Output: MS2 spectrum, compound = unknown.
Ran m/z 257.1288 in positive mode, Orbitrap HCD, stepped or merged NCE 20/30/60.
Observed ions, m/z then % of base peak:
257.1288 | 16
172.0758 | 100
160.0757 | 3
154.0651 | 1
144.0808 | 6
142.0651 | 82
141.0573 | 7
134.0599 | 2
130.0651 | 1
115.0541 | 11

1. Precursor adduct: [M+H]+
2. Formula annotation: C15H16N2O2
3. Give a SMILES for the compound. COc1ccc2cccnc2c1CNC(=O)C1CC1
